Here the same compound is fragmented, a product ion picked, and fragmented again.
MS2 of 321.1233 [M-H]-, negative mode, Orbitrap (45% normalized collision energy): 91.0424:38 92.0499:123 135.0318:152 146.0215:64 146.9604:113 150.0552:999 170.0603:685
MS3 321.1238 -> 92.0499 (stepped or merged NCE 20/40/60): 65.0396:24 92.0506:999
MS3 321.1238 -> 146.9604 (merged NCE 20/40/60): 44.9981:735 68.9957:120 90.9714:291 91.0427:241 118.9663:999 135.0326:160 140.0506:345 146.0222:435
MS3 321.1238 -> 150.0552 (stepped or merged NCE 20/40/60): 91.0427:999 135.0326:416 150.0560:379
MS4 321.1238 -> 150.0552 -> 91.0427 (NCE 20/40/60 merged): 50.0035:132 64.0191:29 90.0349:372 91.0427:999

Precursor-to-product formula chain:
C19H17N2O3- -(C13H11NO3)-> C6H6N-
C19H17N2O3- -(C11H9NO)-> C8H8NO2- -(C2H3O2)-> C6H5N-
1. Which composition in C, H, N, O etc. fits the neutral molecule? C19H18N2O3
2. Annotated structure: COC(=O)c1cccc(NC(=O)CCc2cccc3[nH]ccc23)c1
3. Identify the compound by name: METHYL 3-[3-(1H-INDOL-4-YL)PROPANAMIDO]BENZOATE
